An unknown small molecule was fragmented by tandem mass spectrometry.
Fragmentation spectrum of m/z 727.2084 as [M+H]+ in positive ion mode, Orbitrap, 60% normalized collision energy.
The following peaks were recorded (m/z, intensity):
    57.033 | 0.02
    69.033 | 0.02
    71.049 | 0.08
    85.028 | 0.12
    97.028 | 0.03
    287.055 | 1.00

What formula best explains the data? C32H38O19. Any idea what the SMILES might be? CC1OC(OCC2OC(Oc3c(-c4ccc(O)cc4)oc4cc(O)cc(O)c4c3=O)C(OC3OCC(O)C(O)C3O)C(O)C2O)C(O)C(O)C1O. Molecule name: Camelliaside B.
